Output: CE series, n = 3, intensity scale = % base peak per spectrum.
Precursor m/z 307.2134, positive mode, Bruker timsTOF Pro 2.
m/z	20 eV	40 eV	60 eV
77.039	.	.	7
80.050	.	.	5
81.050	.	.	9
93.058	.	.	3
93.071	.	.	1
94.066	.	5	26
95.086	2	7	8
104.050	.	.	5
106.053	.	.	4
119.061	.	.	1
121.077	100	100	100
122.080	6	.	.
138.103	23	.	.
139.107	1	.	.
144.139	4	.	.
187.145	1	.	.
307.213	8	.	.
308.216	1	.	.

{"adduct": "[M+H]+", "fragments": "138.103 C7H12N3+; 121.077 C7H9N2+; 94.066 C6H8N+", "formula": "C16H26N4O2", "smiles": "COCC1CCC(NC(=O)NC2CCCc3cn[nH]c32)CC1"}
